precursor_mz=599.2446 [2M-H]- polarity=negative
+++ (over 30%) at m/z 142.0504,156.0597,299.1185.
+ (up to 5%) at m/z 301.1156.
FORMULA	C12H20N4O3S
FRAGMENTS	299.1185 C12H19N4O3S-, 156.0597 C6H10N3S-, 142.0504 C6H8NO3-
SMILES	CC(C)(C)c1nnc(NC(=O)NC2(CO)CCOC2)s1
INSTRUMENT	Bruker timsTOF Pro 2
COLLISION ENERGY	40 eV
CCS	252.0
